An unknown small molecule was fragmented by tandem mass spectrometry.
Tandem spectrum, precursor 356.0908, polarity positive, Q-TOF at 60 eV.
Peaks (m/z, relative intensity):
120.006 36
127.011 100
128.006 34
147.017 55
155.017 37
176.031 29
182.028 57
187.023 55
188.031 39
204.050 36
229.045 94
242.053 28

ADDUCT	[M+H]+
FORMULA	C13H12F3N7S
SMILES	c1nc2nc(C(F)(F)F)cc(Sc3nnc4n3CCCCC4)n2n1
